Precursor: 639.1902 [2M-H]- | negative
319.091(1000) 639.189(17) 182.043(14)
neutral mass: 320.0984
formula: C13H15F3N2O4
precursor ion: C26H29F6N4O8-
rdbe: 6
smiles: Cc1noc(C)c1CC(=O)N1CC(C(=O)O)C(C(F)(F)F)C1
name: (3S,4S)-1-[2-(3,5-dimethyl-1,2-oxazol-4-yl)acetyl]-4-(trifluoromethyl)pyrrolidine-3-carboxylic acid
instrument: Bruker timsTOF Pro 2
collision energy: 20 eV
ccs: 231.8
